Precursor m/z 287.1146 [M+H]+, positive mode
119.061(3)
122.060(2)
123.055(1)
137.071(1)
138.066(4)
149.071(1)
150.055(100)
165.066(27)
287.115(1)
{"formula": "C14H14N4O3", "precursor_ion": "C14H15N4O3+", "fragments": "165.066 C8H9N2O2+, 150.055 C8H8NO2+, 138.066 C6H8N3O+", "smiles": "Cc1ncc(CO)c(C=NNC(=O)c2ccncc2)c1O", "name": "Pyridoxal isonicotinoyl hydrazone", "instrument": "Orbitrap ID-X", "collision_energy": "NCE 30"}
